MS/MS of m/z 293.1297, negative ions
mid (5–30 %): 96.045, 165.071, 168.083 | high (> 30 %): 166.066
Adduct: [M-H]-
Formula: C18H18N2O2
Fragments: 168.083 C12H10N-; 166.066 C12H8N-; 96.045 C5H6NO-
Smiles: O=C1CCC(C(=O)Nc2ccccc2-c2ccccc2)CN1
Instrument: Bruker timsTOF Pro 2
Collision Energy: 60 eV
Ccs: 181.1
